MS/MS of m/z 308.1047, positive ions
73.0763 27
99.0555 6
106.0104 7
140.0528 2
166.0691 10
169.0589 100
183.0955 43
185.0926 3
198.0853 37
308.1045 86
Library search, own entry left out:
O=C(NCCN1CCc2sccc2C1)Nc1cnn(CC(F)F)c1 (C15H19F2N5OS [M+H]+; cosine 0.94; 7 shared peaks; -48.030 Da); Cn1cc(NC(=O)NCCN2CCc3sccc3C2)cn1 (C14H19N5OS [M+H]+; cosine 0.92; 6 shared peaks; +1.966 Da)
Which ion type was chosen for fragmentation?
[M+H]+
What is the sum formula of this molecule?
C12H16F3N3OS
What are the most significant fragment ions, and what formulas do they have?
198.0853 C6H11F3N3O+, 183.0955 C9H15N2S+, 169.0589 C5H8F3N2O+, 106.0104 C3H2F2NO+, 73.0763 C3H9N2+
How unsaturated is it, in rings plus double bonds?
5
Suggested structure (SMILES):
O=C(NCCN1CCc2sccc2C1)NCC(F)(F)F
Which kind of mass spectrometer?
Bruker timsTOF Pro 2
CE:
20/40/60 eV combined
Collision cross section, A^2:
165.1
